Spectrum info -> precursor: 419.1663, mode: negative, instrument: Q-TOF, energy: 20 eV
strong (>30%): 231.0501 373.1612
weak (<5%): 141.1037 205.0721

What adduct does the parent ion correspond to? [M+HCOO]-. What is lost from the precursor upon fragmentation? CH2O2 (formic acid from the adduct) to 373.1612. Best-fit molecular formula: C15H21F3N6O2. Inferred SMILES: CNC(=O)C1CCCN(C(=O)NCCNc2nccc(C(F)(F)F)n2)C1.
